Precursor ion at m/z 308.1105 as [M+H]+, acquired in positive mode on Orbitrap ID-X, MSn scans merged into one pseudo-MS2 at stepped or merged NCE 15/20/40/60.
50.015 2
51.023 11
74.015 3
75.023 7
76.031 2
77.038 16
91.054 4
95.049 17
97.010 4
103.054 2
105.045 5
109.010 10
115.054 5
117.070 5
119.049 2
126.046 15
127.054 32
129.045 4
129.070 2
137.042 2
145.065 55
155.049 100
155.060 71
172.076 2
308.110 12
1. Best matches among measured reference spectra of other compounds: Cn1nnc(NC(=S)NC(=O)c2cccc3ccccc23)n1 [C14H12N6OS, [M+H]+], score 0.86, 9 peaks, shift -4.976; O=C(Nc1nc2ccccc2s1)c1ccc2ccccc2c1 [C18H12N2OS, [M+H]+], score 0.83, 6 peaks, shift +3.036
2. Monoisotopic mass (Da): 307.1031
3. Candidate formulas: C19H17NOS (+0.5 ppm), C11H19ClFN5S (-0.5 ppm), C9H15F2N7OS (+1.8 ppm), C16H18FNO2S (-3.3 ppm), C9H18N5O5P (-4.3 ppm); 21 CHNOPSFCl formulas within 5 ppm
4. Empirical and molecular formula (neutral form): C19H17NOS
5. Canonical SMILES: c1ccc2c(C(=O)NCC3(c4cccs4)CC3)cccc2c1
